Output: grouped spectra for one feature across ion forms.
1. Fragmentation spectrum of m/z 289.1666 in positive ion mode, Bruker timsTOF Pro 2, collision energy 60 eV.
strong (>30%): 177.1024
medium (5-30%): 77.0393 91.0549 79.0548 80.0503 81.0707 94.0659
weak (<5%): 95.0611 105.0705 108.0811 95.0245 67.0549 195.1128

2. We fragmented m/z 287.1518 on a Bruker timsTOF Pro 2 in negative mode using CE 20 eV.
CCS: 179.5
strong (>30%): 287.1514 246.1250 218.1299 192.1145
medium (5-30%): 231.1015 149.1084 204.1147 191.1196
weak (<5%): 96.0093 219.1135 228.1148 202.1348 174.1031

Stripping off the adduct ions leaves 288.1593 from 289.1666 as [M+H]+, 288.1591 from 287.1518 as [M-H]-.
1. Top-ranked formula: C15H20N4O2
2. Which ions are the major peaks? from the [M-H]- precursor, 246.1250 C13H16N3O2-, 231.1015 C12H13N3O2-, 204.1147 C11H14N3O-, 192.1145 C10H14N3O-, 149.1084 C9H13N2-
3. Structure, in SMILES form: C1CCCCC1c1cc(C(=O)NCc2cc(C)no2)[nH]n1
